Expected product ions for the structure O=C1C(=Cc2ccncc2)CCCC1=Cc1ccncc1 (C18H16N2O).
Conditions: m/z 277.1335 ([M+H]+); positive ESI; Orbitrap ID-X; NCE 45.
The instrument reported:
BIG PEAKS, above 30% of base peak | 249.1388 [C17H17N2+] 247.1230 [C17H15N2+] 277.1338 [C18H17N2O+] 93.0572
MID-SIZE PEAKS, 5-30% | 80.0493 [C5H6N+] 156.0807 [C11H10N+] 221.1077 [C15H13N2+] 185.0837 [C12H11NO+]
